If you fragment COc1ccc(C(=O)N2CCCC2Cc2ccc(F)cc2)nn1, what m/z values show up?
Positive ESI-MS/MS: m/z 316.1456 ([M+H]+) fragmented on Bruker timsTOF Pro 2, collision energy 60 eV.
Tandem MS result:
over 30%: [109.045]
5 to 30%: [81.046 / 82.030 / 83.029 / 94.017 / 115.055 / 133.045 / 137.035]
